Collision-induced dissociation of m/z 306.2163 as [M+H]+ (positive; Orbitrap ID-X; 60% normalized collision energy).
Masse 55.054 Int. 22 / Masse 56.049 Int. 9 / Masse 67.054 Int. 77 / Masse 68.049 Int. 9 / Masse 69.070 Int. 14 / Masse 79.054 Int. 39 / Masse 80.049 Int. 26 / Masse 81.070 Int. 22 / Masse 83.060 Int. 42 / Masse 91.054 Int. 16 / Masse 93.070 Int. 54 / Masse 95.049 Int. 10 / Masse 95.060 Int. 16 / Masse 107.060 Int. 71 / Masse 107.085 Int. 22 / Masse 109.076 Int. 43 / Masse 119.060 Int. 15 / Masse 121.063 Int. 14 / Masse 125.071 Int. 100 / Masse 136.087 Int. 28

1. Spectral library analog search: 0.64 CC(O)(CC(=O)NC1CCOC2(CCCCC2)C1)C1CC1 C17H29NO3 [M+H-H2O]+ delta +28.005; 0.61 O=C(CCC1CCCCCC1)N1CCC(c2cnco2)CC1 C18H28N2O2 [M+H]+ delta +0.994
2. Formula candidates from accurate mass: C10H24FN9O (+0.8 ppm), C15H26F3N3 (+3.7 ppm), C17H27N3O2 (-4.3 ppm); 5 CHNOPSFCl formulas within 5 ppm
3. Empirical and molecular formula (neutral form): C17H27N3O2
4. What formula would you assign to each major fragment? 125.071 C6H9N2O+; 109.076 C6H9N2+; 107.060 C6H7N2+; 93.070 C7H9+; 67.054 C5H7+
5. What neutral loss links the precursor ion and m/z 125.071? C11H19NO
6. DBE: 6
7. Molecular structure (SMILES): Cn1nccc1C1(O)CN(C(=O)CCCC2CCCCC2)C1
